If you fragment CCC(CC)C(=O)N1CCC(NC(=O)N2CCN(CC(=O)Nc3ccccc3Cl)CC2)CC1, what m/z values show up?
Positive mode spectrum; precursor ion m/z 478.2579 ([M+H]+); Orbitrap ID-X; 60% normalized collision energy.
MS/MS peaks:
mass=44.0493;height=48
mass=56.0492;height=141
mass=70.0648;height=159
mass=71.0852;height=32
mass=84.0678;height=24
mass=84.0804;height=21
mass=99.0913;height=999
mass=125.0705;height=46
mass=127.0863;height=24
